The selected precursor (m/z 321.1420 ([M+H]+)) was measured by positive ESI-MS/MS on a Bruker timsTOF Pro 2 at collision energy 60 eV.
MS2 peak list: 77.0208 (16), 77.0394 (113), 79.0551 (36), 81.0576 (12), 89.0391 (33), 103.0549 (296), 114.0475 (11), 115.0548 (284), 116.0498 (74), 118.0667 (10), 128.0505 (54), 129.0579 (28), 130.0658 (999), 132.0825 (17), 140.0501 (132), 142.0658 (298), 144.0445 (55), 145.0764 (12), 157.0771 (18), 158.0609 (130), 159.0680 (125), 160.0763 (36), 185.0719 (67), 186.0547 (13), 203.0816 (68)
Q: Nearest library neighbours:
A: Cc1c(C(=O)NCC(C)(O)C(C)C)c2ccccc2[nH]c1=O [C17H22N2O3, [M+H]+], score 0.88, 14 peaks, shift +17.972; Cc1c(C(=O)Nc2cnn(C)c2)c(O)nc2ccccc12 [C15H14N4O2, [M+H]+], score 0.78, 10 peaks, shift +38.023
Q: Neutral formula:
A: C17H18F2N2O2
Q: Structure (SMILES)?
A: C(NC(=O)c1c(C)c(=O)[nH]c2ccccc12)C1C(C)(C)C1(F)F
Q: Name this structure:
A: N-[(2,2-difluoro-3,3-dimethylcyclopropyl)methyl]-3-methyl-2-oxo-1,2-dihydroquinoline-4-carboxamide
